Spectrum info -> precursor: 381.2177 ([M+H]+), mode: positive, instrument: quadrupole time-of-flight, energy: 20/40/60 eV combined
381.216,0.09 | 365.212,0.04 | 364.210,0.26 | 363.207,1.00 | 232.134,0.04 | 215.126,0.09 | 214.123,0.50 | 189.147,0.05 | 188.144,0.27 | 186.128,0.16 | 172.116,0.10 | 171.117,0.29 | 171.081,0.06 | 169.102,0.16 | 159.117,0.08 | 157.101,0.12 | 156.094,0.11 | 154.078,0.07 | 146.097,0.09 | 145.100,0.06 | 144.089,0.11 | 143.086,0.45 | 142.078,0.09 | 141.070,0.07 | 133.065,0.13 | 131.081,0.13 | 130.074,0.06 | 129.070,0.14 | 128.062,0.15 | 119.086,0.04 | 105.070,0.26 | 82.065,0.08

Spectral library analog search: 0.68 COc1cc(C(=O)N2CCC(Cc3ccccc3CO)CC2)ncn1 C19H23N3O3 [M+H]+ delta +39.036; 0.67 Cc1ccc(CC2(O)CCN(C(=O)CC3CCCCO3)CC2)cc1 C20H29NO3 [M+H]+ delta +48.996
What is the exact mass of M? 380.2100
What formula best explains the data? C23H28N2O3
What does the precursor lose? H2O (water) to 363.207
Annotation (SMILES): Cc1cccc(CC2(O)CCN(C(=O)NCC3COc4ccccc43)CC2)c1
Library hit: N-[(2,3-dihydro-1-benzofuran-3-yl)methyl]-4-hydroxy-4-[(3-methylphenyl)methyl]piperidine-1-carboxamide
